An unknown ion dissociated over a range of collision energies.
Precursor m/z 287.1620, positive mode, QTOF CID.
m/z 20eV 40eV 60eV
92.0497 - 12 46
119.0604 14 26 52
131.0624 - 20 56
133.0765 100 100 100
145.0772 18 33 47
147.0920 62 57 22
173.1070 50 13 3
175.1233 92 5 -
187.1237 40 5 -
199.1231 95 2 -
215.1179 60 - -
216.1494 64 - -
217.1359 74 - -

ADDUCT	[M+H]+
FRAGMENTS	215.1179 C13H15N2O+; 199.1231 C13H15N2+; 187.1237 C12H15N2+; 175.1233 C11H15N2+; 173.1070 C11H13N2+; 147.0920 C9H11N2+; 145.0772 C9H9N2+; 133.0765 C8H9N2+
FORMULA	C14H18N6O
SMILES	CC1CCN(C)c2ccccc2N1C(=O)Cn1cnnn1
